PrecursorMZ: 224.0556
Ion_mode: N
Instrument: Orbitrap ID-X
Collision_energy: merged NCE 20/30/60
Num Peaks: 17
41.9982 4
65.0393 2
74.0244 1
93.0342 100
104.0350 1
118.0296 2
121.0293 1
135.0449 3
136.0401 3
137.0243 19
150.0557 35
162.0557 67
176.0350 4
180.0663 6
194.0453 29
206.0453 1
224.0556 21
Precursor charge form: [M-H]-
Molecular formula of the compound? C10H11NO5
Report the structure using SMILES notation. O=C(NC(CO)C(=O)O)c1ccccc1O
Q: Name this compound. Madurastatin B2
Where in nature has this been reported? Actinomadura madurae
